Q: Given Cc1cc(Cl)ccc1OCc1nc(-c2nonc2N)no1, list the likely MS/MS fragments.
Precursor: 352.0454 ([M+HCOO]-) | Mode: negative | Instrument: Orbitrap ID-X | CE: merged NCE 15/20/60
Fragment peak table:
Intense [over 30%]:
141.0108 [C7H6ClO-]	165.0290 [C5H3N5O2-]	306.0400 [C12H9ClN5O3-]
Moderate [5 to 30%]:
44.9977	107.0121	109.0153 [C3HN4O-]	123.0068	196.0167
